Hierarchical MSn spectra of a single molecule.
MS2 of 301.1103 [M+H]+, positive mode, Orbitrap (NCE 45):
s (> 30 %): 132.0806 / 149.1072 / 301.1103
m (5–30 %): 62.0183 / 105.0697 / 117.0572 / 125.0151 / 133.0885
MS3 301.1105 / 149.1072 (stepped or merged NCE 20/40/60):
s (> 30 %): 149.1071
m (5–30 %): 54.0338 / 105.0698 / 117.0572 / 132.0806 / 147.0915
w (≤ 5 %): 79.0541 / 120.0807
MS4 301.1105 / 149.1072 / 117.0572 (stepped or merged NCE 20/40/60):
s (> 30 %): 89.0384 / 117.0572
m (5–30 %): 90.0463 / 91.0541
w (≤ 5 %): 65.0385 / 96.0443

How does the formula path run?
C17H18ClN2O+, minus C8H5ClO gives C9H13N2+, minus CH6N gives C8H7N+
- Which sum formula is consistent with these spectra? C17H17ClN2O
- SMILES: O=C(Cc1ccc(Cl)cc1)NCc1cncc(C2CC2)c1
- Name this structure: 2-(4-chlorophenyl)-N-[(5-cyclopropylpyridin-3-yl)methyl]acetamide
